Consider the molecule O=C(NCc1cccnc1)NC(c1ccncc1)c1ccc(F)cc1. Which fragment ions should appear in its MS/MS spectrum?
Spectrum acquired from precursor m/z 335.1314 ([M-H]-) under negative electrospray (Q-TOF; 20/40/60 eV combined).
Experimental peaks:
dominant, over 30%: m/z 133.040 [C7H5N2O-], 227.063 [C13H8FN2O-], 335.132 [C19H16FN4O-]
intermediate, 5 to 30%: m/z 78.035 [C5H4N-], 105.047, 120.024 [C7H3FN-], 122.041 [C7H5FN-], 201.083 [C12H10FN2-]
minor, up to 5%: m/z 95.030 [C6H4F-], 100.018 [C7H2N-], 102.033 [C7H4N-], 107.060 [C6H7N2-], 132.033 [C7H4N2O-], 201.102
CCS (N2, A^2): 181.1
